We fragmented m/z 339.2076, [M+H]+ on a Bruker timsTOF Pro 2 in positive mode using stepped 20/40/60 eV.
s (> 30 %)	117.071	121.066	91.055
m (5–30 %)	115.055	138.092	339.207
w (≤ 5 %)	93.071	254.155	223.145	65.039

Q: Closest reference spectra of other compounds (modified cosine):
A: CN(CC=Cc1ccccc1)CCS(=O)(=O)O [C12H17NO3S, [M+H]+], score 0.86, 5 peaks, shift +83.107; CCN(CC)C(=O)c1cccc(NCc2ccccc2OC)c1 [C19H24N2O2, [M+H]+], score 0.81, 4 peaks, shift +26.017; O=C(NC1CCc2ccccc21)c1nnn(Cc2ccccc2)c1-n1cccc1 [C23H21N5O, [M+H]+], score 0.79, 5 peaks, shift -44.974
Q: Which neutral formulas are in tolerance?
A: C18H27FN2O3 (-0.7 ppm), C21H26N2O2 (+2.6 ppm), C14H31FN4S2 (+8.6 ppm); 30 CHNOPSFCl formulas within 10 ppm
Q: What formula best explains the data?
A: C21H26N2O2
Q: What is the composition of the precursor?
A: C21H27N2O2+
Q: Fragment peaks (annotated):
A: 121.066 C8H9O+, 117.071 C9H9+, 91.055 C7H7+
Q: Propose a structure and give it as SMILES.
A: CCCN(C(=O)NCc1ccccc1OC)C1CCc2ccccc21
